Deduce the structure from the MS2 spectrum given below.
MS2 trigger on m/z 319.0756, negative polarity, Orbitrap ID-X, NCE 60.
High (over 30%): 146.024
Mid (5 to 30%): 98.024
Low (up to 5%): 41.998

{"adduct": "[M-H]-", "formula": "C15H16N2O4S", "smiles": "CC1(C)SC(CN2C(=O)c3ccccc3C2=O)NC1C(=O)O"}
